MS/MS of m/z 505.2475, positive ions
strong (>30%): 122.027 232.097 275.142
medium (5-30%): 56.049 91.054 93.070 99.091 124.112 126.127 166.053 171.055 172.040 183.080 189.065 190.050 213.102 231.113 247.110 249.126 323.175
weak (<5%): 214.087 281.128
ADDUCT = [M+H]+
CANDIDATE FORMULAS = C25H36N4O5S (-0.8 ppm), C22H34F2N4O7 (+1.3 ppm), C16H36ClF2N10O2P (-2.9 ppm), C21H43F2N2O3PS2 (-3.7 ppm), C22H43ClF2N2O2S2 (-4.0 ppm); 125 CHNOPSFCl formulas within 5 ppm
FORMULA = C25H36N4O5S
CLASS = Quinolines and derivatives
SMILES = CC(C)n1c(=O)c(C(=O)NC2CC3CCC(C2)N3CC(O)CN(C)S(C)(=O)=O)cc2ccccc21
NAME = Velusetrag
INSTRUMENT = Orbitrap ID-X
COLLISION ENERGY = 45% (normalized)
